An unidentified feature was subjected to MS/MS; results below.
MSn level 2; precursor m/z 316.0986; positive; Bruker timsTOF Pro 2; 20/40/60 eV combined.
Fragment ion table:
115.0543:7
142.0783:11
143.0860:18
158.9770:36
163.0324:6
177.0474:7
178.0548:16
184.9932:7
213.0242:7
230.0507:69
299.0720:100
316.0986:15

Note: [M+H]+ assumed; M = 316.0986 - 1.0073 = 315.0913 Da.
Candidate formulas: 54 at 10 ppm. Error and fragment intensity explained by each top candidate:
C9H16ClF2N5O3 +1.1 ppm, 98%
C8H16F2N5O4P +1.7 ppm, 100%
C14H19Cl2N3O +2.6 ppm, 98%
C13H19ClN3O2P +3.1 ppm, 100%
Equal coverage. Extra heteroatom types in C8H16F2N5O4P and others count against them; C14H19Cl2N3O stands (+2.6 ppm, RDBE 6).
Which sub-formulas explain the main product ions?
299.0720 C14H17Cl2N2O+, loss of ammonia (H3N)
230.0507 C11H14Cl2N+, loss of C3H6N2O
178.0548 C11H11Cl+, loss of C3H9ClN3O
158.9770 C7H5Cl2+, loss of C7H15N3O
143.0860 C11H11+, loss of C3H9Cl2N3O
Cleavage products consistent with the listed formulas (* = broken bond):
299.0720 *CCNC(=O)N1CCC(c2c(Cl)cccc2Cl)CC1
230.0507 *N1CCC(c2c(Cl)cccc2Cl)CC1
158.9770 *C(*)c1c(Cl)cccc1Cl
What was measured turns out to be NCCNC(=O)N1CCC(c2c(Cl)cccc2Cl)CC1, i.e. C14H19Cl2N3O.
